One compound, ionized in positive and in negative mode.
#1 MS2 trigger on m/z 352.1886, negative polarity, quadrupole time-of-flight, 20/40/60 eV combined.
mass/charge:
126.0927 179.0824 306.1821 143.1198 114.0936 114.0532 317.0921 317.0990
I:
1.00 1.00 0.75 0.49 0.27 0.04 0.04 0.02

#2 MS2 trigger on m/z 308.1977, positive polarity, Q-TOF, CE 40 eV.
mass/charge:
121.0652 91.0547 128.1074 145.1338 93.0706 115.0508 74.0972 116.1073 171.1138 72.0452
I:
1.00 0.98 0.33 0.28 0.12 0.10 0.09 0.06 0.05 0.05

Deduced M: 307.1904 from 352.1886 as [M+HCOO]-, 307.1904 from 308.1977 as [M+H]+.
What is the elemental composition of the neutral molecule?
C16H25N3O3
Main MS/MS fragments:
from the [M+H]+ precursor, 145.1338 C7H17N2O+, 128.1074 C7H14NO+, 121.0652 C8H9O+, 93.0706 C7H9+, 91.0547 C7H7+
Predicted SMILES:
CCC(C)NC(=O)CCNC(=O)NCc1ccccc1OC
